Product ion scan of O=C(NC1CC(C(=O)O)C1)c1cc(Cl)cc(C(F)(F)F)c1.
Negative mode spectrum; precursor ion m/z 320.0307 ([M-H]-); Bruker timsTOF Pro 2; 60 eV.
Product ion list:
93.9956: 25
97.0279: 15
125.0177: 16
145.0265: 35 C7H4F3-
178.9870: 100 C7H3ClF3-
179.0191: 10 C9H3F2NO-
262.0056: 3 C13H6ClFNO2-
CCS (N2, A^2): 178.7
